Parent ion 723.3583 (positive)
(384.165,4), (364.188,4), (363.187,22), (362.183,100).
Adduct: [2M+H]+
Neutral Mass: 361.1750
Formula: C17H23N5O4
Instrument: Bruker timsTOF Pro 2
Collision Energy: 20 eV
Ccs: 266.5
